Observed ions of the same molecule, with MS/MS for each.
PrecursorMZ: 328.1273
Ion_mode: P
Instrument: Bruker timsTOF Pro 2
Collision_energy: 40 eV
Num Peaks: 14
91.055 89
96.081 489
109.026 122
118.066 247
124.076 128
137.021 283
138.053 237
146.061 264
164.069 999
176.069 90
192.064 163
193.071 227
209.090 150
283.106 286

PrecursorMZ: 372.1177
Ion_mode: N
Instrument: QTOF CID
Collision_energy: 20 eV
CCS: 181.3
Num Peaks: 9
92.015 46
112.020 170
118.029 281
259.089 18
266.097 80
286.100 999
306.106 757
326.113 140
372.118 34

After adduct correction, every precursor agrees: 327.1200 from 328.1273 as [M+H]+; 327.1195 from 372.1177 as [M+HCOO]-.
Q: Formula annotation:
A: C15H16F3N3O2
Q: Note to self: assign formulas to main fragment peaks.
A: from the [M+H]+ precursor, 283.106 C14H14F3N2O+; 193.071 C8H10F3NO+; 164.069 C7H9F3N+; 138.053 C5H7F3N+; 137.021 C5H4F3O+
Q: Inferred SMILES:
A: N#Cc1cccc(OCCN2CC(C(N)=O)C(C(F)(F)F)C2)c1
